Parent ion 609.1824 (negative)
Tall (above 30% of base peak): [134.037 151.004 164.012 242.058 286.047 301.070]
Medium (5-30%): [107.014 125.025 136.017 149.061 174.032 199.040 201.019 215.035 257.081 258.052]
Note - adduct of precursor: [M-H]-. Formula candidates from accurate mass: C28H34O15 (-0.2 ppm), C23H37ClFN6O6PS (-1.4 ppm), C29H29F3N8S2 (-2.0 ppm), C20H37F6N2O8PS (-2.6 ppm), C27H30ClF3N6O5 (-3.5 ppm); 444 CHNOPSFCl formulas within 5 ppm. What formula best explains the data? C28H34O15. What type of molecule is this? Flavonoid glycosides. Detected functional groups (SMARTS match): ketone, phenol, alcohol, methoxy, glycoside, benzene ring. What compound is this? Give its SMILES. COc1ccc(C2CC(=O)c3c(O)cc(OC4OC(CO)C(O)C(O)C4OC4OC(C)C(O)C(O)C4O)cc3O2)cc1O. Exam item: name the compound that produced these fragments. Neohesperidin. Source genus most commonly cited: Citrus. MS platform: Orbitrap ID-X. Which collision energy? NCE 60.
